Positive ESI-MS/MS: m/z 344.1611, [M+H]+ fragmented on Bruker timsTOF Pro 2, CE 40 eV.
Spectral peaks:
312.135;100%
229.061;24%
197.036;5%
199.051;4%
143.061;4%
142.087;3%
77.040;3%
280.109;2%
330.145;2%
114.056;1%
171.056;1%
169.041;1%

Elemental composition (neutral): C18H21N3O4
Best-matching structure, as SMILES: COC(=O)c1cc(C(=O)N2CCC(OC)CC2)n(-c2ccccc2)n1
